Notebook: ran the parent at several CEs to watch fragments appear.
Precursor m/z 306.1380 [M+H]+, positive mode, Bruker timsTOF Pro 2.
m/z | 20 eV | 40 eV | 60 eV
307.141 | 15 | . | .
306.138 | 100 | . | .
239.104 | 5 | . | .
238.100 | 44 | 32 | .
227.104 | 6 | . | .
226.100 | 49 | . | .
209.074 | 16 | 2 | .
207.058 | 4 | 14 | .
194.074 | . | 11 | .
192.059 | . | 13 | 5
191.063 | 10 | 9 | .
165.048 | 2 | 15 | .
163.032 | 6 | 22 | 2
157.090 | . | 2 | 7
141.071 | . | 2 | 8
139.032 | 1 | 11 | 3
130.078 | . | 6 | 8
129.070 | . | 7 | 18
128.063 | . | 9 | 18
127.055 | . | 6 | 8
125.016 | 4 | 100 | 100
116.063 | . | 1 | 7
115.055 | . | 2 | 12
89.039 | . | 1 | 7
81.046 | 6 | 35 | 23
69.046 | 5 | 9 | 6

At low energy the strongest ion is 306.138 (C16H21ClN3O+), but at high energy 125.016 (C7H6Cl+) outgrows it.
1. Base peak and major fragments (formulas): 238.100 C13H17ClNO+; 226.100 C12H17ClNO+; 209.074 C12H14ClO+; 207.058 C12H12ClO+; 194.074 C11H13ClN+; 192.059 C11H11ClN+; 191.063 C12H12Cl+; 165.048 C10H10Cl+
2. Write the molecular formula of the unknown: C16H20ClN3O
3. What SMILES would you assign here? Clc1ccccc1C1(CNCc2ncc[nH]2)CCOCC1
